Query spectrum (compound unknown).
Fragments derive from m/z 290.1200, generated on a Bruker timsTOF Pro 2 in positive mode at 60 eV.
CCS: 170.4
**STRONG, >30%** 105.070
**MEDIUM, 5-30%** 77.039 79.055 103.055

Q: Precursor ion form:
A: [M+H]+
Q: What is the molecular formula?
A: C16H19NO2S
Q: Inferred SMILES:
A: Cc1ccccc1CC(C)NS(=O)(=O)c1ccccc1
